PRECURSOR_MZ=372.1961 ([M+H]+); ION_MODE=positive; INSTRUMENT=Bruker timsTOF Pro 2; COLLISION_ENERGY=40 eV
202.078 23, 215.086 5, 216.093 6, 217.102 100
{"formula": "C25H25NO2", "fragments": "217.102 C17H13+; 216.093 C17H12+; 215.086 C17H11+", "smiles": "O=C(NC(c1ccccc1)c1cccc2ccccc12)C1CC12CCOCC2", "name": "N-[(naphthalen-1-yl)(phenyl)methyl]-6-oxaspiro[2.5]octane-1-carboxamide"}
